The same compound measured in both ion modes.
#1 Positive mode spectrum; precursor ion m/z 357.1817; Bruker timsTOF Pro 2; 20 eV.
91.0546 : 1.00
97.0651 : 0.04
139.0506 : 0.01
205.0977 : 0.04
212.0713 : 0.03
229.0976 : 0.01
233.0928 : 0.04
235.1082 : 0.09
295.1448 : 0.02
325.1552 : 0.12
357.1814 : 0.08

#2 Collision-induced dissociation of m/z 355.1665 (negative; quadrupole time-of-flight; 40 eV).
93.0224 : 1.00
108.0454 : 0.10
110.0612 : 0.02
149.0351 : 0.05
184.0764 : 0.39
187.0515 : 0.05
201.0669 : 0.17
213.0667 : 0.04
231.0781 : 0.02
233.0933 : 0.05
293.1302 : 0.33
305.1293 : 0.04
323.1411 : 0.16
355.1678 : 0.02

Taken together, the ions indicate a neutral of 356.1744 from 357.1817 as [M+H]+, 356.1738 from 355.1665 as [M-H]-.
Based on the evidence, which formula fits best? C20H24N2O4
Assign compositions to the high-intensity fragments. from the [M+H]+ precursor, 325.1552 C19H21N2O3+, 235.1082 C12H15N2O3+, 233.0928 C12H13N2O3+, 97.0651 C6H9O+, 91.0546 C7H7+
Structure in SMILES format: COC1(CNC(=O)c2ccnc(OCc3ccccc3)c2)CCOCC1
